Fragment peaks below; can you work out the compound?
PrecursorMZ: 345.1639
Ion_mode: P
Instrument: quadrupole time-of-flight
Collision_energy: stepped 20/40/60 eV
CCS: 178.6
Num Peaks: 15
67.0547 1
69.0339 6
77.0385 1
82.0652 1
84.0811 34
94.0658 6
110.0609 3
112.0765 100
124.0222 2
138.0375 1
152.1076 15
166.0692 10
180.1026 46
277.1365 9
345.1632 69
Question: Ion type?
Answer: [M+H]+
Question: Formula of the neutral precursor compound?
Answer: C19H24N2O2S
Question: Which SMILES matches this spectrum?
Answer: O=C(C1CC1)N1CCC(C(=O)N2CCCSc3ccccc32)CC1
